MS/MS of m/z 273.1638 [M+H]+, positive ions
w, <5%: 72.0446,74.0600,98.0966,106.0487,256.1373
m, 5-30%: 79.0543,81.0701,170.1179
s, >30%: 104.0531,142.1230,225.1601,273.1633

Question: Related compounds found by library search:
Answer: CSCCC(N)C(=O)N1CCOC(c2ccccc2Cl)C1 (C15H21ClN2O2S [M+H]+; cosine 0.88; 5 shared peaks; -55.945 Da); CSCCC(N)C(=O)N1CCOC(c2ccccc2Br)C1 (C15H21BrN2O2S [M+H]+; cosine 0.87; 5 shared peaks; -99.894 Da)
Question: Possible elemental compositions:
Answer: C21H20 (+0.1 ppm), C11H18F2N6 (+1.6 ppm), C13H24N2O2S (+2.5 ppm), C15H25ClO2 (+8.1 ppm); 11 CHNOPSFCl formulas within 10 ppm
Question: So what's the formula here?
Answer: C13H24N2O2S
Question: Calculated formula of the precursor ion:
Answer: C13H25N2O2S+
Question: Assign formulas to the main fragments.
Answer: 225.1601 C12H21N2O2+, 142.1230 C8H16NO+, 104.0531 C4H10NS+
Question: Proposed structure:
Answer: CSCCC(N)C(=O)N1CCOC2(CCCC2)C1
Question: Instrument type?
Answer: Bruker timsTOF Pro 2
Question: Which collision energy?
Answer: 20/40/60 eV combined
Question: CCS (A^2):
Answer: 167.9
